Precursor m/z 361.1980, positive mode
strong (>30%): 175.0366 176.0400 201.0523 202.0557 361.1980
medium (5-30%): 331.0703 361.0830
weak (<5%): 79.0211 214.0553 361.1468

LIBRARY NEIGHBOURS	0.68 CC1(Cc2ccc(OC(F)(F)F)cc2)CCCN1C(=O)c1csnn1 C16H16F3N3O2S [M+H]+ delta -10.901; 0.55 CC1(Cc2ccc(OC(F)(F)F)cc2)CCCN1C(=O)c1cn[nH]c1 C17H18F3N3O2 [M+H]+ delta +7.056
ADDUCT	[M+Na]+
FORMULA	C19H30O5
INSTRUMENT	Orbitrap ID-X
COLLISION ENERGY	NCE 20
